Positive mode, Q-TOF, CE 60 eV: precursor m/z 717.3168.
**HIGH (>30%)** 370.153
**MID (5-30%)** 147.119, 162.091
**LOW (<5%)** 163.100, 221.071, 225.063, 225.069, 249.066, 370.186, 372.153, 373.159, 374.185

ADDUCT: [2M+Na]+
NEUTRAL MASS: 347.1634
FORMULA: C21H21N3O2
GROUPS: amide; benzene ring
SMILES: C1CCC(N(C)C(=O)c2nn(-c3ccccc3)c(=O)c3ccccc23)C1
